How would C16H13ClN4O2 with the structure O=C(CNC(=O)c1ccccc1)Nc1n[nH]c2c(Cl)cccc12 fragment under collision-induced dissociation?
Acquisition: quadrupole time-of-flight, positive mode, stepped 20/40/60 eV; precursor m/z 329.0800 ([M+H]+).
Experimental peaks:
77.039; I=316
105.034; I=1000
133.064; I=165
134.061; I=179
162.055; I=176
168.033; I=877
